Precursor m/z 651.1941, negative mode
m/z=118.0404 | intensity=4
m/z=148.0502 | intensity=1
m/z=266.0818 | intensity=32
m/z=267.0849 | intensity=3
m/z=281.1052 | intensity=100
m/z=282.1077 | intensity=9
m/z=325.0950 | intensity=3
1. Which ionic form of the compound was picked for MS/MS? [2M-H]-
2. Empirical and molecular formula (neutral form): C16H14N4O4
3. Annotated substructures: carboxylic acid, amide, methoxy, benzene ring, pyridine
4. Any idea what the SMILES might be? COc1ccc(C(NC(=O)c2ccc3nncn3c2)C(=O)O)cc1
5. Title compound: 2-(4-methoxyphenyl)-2-({[1,2,4]triazolo[4,3-a]pyridin-6-yl}formamido)acetic acid
6. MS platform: Bruker timsTOF Pro 2
7. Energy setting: 40 eV
8. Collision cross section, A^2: 251.5
